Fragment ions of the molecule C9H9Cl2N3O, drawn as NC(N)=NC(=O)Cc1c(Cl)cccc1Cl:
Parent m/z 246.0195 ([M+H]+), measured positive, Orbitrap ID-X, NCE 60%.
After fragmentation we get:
> 30 %: 158.976 [C7H5Cl2+],60.055 [CH6N3+] | 5–30 %: 43.029 [CH3N2+],122.999 [C7H4Cl+] | ≤ 5 %: 124.007 [C7H5Cl+]
